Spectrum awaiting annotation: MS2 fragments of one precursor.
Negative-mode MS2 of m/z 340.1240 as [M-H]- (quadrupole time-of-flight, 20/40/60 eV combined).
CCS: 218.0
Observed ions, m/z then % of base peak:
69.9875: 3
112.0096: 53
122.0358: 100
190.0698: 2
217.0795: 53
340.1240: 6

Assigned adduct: [M-H]-. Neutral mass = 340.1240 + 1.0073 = 341.1313 Da.
Accurate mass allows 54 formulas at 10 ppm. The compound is C17H19N5OS (+0.7 ppm, 11 rings plus double bonds).
Which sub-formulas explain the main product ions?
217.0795 C12H13N2S-, loss of C5H5N3O
122.0358 C5H4N3O-, loss of C12H14N2S
112.0096 C4H4N2S-, loss of C13H14N3O
These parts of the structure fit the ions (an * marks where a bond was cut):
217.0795 *Nc1nc(C)c(Cc2ccc(C)cc2)s1
122.0358 *C(=O)Nc1c[nH]nc1C
112.0096 *Nc1nc(C)c(*)s1
Match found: C17H19N5OS / Cc1ccc(Cc2sc(NC(=O)Nc3c[nH]nc3C)nc2C)cc1
